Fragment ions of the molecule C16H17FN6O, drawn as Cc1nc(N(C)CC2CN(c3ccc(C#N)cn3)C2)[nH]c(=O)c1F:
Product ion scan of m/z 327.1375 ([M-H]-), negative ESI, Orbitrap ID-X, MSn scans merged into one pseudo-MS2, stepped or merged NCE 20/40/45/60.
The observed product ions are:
large (over 30%):
55.0300; 118.0410; 156.0577; 196.0891; 327.1374
medium (5 to 30%):
40.0065; 40.0191; 41.9984; 50.0035; 91.0301; 127.0313; 166.0421
